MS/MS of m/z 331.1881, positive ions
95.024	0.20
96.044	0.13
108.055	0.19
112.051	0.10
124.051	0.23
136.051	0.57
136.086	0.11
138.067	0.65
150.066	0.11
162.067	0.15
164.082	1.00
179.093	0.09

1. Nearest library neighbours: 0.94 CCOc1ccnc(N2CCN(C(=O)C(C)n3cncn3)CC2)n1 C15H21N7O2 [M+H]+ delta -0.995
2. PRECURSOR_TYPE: [M+H]+
3. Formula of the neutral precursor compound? C16H22N6O2
4. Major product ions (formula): 164.082 C8H10N3O+; 162.067 C8H8N3O+; 138.067 C6H8N3O+; 136.051 C6H6N3O+; 124.051 C5H6N3O+; 108.055 C5H6N3+; 96.044 C5H6NO+; 95.024 C4H3N2O+
5. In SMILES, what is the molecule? C1CN(c2nccc(OCC)n2)CCN1C(=O)C(C)n1ccnc1
6. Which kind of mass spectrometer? Bruker timsTOF Pro 2
7. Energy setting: 60 eV
8. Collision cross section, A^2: 184.7
